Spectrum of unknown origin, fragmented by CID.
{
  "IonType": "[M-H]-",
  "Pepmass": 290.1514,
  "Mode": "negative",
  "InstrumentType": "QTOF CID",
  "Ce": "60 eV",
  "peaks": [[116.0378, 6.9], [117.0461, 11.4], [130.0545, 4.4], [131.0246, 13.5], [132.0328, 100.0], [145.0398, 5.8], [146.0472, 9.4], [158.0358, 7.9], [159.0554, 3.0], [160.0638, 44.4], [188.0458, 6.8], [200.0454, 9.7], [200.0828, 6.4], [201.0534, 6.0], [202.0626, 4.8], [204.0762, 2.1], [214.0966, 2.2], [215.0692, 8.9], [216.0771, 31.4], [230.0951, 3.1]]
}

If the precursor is [M-H]-, then M = 290.1514 + 1.0073 = 291.1587 Da.
14 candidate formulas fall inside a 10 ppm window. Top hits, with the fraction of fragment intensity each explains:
C15H21N3O3 +1.3 ppm, 97%
C13H26NO4P -4.4 ppm, 80%
C9H22N7O2P +4.9 ppm, 80%
C8H18FN9O2 +6.6 ppm, 86%
Selected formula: C15H21N3O3 (error +1.3 ppm, RDBE 7).
MS2 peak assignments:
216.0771 C11H10N3O2-, loss of C4H10O
200.0454 C10H6N3O2-, loss of C5H14O
160.0638 C9H8N2O-, loss of C6H12NO2
146.0472 C8H6N2O-, loss of C7H14NO2
132.0328 C7H4N2O-, loss of C8H16NO2
131.0246 C7H3N2O-, loss of C8H17NO2
117.0461 C7H5N2-, loss of C8H15NO3
Substructures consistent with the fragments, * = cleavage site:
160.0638 *c1ccc2c(c1)[nH]c(=O)n2CC
146.0472 *Cn1c(=O)[nH]c2cc(*)ccc21
132.0328 *c1ccc2c(c1)[nH]c(=O)n2*
131.0246 *c1ccc2c(c1)[nH]c(=O)n2*
Confirmed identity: N,1-diethyl-N-(2-methoxyethyl)-2-oxo-2,3-dihydro-1H-1,3-benzodiazole-5-carboxamide, C15H21N3O3, CCN(CCOC)C(=O)c1ccc2c(c1)[nH]c(=O)n2CC
